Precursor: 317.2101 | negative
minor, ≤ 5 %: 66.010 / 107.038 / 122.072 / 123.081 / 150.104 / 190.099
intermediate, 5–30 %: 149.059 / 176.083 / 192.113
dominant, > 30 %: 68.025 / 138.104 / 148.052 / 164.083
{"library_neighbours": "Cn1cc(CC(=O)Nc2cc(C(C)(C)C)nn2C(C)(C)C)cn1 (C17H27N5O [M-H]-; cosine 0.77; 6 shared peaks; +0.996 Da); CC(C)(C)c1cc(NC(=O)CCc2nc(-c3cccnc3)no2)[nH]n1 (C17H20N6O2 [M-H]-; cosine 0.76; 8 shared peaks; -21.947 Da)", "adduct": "[M-H]-", "formula": "C16H26N6O", "fragments": "192.113 C10H14N3O-, 164.083 C8H10N3O-, 138.104 C7H12N3-, 68.025 C2H2N3-", "smiles": "CC(C(=O)Nc1cc(C(C)(C)C)nn1C(C)(C)C)n1cncn1", "instrument": "Bruker timsTOF Pro 2", "collision_energy": "60 eV", "ccs": "185.1"}
